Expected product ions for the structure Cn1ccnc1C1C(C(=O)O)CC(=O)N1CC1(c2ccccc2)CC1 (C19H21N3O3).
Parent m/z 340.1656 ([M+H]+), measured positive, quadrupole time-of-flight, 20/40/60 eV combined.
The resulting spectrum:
# Strong, 30-100%
83.061 [C4H7N2+]	91.054 [C7H7+]	121.076 [C7H9N2+]	193.061 [C9H9N2O3+]	340.166 [C19H22N3O3+]
# Medium, 5-30%
103.054 [C8H7+]	116.062 [C9H8+]	119.061 [C7H7N2+]	120.068 [C7H8N2+]	129.070 [C10H9+]	131.086 [C10H11+]	149.071 [C8H9N2O+]	158.097 [C11H12N+]	165.067 [C8H9N2O2+]	210.087 [C9H12N3O3+]	296.176 [C18H22N3O+]
